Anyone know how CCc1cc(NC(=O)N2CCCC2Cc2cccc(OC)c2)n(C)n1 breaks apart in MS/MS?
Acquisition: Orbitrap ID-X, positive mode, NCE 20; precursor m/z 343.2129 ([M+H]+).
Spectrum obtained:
strong (>30%): 152.0818 192.1383
medium (5-30%): 70.0651 343.2128
weak (<5%): 273.1383
